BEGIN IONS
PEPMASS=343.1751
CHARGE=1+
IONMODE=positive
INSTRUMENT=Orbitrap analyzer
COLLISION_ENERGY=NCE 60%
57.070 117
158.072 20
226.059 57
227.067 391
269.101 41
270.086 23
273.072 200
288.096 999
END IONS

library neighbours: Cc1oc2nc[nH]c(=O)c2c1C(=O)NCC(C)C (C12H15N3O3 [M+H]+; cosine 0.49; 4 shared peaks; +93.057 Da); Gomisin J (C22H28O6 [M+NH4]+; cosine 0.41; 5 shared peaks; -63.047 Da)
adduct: [M+H]+
neutral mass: 342.1667
formula: C16H21F3N4O
fragments: 226.059 C10H7F3N3+; 57.070 C4H9+
groups: amide; pyrazole; pyrimidine; trifluoromethyl
smiles: CC(C)CNC(=O)c1cc2nc(C(C)(C)C)cc(C(F)(F)F)n2n1
